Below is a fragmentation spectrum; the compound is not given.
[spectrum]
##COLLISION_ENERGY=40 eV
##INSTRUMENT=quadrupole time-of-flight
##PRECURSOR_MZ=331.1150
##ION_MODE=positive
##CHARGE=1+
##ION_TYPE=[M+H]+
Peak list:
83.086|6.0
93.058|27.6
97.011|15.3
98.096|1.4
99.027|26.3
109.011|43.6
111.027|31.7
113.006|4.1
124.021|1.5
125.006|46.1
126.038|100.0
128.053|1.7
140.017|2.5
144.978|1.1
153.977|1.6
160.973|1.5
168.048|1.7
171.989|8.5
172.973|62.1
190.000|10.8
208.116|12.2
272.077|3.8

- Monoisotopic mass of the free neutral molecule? 330.1072
- Parent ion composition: C14H23N2O3S2+
- For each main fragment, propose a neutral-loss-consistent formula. 172.973 C6H5O2S2+, 126.038 C6H8NS+, 109.011 C6H5S+
- Note: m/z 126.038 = C6H8NS+
- Determine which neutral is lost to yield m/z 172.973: C8H18N2O
- Assigned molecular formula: C14H22N2O3S2
- In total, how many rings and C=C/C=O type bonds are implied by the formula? 5
- Structural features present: amide, sulfonamide, thiophene
- Proposed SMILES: CC(=O)NCCc1ccc(S(=O)(=O)NCC2CCCC2)s1
